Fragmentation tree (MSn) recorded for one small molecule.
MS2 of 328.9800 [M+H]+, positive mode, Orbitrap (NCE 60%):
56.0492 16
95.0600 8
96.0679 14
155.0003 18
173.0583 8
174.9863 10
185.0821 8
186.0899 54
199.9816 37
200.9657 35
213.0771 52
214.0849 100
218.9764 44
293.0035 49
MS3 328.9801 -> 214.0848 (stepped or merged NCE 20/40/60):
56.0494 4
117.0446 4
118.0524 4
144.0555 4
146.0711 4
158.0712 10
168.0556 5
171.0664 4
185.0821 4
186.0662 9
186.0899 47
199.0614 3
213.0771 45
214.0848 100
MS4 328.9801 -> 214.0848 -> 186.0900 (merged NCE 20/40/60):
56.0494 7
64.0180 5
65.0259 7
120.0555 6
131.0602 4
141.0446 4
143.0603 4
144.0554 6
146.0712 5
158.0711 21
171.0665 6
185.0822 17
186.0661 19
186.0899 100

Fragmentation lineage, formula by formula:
C11H11BrClN4O+ -(BrClH)-> C11H10N4O+ -(CO)-> C10H10N4+
Formula	C11H10BrClN4O
Smiles	Cc1c(Br)c(C(=O)Nc2cccnc2Cl)nn1C
Name	4-bromo-N-(2-chloro-3-pyridinyl)-1,5-dimethyl-1H-pyrazole-3-carboxamide
